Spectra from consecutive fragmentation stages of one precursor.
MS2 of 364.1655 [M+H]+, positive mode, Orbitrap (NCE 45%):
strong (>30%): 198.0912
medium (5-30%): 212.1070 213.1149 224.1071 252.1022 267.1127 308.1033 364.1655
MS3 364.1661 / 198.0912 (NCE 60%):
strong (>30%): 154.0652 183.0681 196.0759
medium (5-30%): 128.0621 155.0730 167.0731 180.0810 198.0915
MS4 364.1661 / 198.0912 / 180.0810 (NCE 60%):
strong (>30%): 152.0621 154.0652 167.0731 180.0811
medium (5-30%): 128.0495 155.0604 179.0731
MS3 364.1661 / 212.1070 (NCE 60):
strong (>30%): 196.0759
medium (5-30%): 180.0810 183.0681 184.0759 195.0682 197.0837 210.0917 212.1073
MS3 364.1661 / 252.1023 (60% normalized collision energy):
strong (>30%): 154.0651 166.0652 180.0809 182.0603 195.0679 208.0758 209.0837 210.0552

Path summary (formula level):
C21H22N3O3+, minus C8H10N2O2 gives C13H12NO+, minus H2O gives C13H10N+
C21H22N3O3+, minus C7H8N2O2 gives C14H14NO+
C21H22N3O3+, minus C5H8N2O gives C16H14NO2+
Molecular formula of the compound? C21H21N3O3. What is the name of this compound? Austamide. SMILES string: O=C1C2CC3(Nc4ccccc4C3=O)C(C)(C)C=CN2C(=O)C2=CCCN12. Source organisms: Aspergillus ustus.
